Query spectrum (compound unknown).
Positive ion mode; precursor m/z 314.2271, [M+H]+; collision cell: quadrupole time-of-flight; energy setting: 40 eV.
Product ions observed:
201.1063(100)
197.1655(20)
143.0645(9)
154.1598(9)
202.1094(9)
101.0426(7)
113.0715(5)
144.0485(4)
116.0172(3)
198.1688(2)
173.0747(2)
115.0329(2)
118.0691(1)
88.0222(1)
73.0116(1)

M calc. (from [M+H]+): 314.2271 - 1.0073 = 313.2198 Da
Considering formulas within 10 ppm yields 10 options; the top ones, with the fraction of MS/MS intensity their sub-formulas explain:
C11H26F3N7 -1.1 ppm, 5%
C16H31N3OS +3.3 ppm, 94%
C13H29F2N3O3 +6.8 ppm, 58%
C9H28FN9S +8.2 ppm, 6%
C13H27N7O2 -8.9 ppm, 19%
Unlike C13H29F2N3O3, C16H31N3OS can explain m/z 101.0426, namely as C5H9S+.
C16H31N3OS accounts for the largest share of fragment intensity and is selected (+3.3 ppm, RDBE 3).
So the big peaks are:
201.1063 C9H17N2OS+, loss of C7H15N
197.1655 C11H21N2O+, loss of C5H11NS
154.1598 C10H20N+, loss of C6H12N2OS
144.0485 C6H10NOS+, loss of C10H22N2
143.0645 C6H11N2S+, loss of C10H21NO
113.0715 C5H9N2O+, loss of C11H23NS
101.0426 C5H9S+, loss of C11H23N3O
Each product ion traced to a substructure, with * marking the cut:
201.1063 *CC(C)NC(=O)N1CCCSCC1
197.1655 *C(=O)NC(C)CN1CC(C)CC(C)C1
154.1598 *C(C)CN1CC(C)CC(C)C1
144.0485 *C(=O)N1CCCSCC1
Everything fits CC1CC(C)CN(CC(C)NC(=O)N2CCCSCC2)C1, a C16H31N3OS molecule.
